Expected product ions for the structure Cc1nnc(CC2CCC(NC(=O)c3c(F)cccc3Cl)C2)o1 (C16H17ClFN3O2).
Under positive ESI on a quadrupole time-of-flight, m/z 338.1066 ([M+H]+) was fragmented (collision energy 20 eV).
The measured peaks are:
INTENSE (>30%) | 338.1074 [C16H18ClFN3O2+] 165.1028 [C9H13N2O+]
MODERATE (5-30%) | 156.9855 [C7H3ClFO+] 213.0230
FAINT (<5%) | 126.0918 [C7H12NO+] 174.0126 [C7H6ClFNO+]
Ion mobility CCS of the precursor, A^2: 171.2
